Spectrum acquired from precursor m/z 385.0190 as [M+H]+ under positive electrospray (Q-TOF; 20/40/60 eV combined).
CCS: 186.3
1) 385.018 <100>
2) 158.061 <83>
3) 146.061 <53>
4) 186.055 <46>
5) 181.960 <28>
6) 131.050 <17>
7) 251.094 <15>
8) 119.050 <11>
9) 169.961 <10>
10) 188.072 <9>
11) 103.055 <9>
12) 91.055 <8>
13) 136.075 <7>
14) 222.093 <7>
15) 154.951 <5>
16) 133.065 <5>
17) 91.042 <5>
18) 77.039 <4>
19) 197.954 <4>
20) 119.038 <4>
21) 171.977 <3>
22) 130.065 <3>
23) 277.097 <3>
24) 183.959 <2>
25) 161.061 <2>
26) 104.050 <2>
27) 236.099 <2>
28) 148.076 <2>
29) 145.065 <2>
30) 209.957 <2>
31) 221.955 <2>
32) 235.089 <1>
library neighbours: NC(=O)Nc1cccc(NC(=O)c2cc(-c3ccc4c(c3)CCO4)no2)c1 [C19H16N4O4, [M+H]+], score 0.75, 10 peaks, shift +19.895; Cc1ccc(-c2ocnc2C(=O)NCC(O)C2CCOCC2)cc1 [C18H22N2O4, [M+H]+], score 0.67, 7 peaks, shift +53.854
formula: C18H13BrN2O3
fragments: 186.055 C11H8NO2+, 181.960 C7H5BrN+, 158.061 C10H8NO+, 146.061 C9H8NO+, 119.050 C8H7O+
rdbe: 13
smiles: O=C(Nc1ccccc1Br)c1cc(-c2ccc3c(c2)CCO3)no1
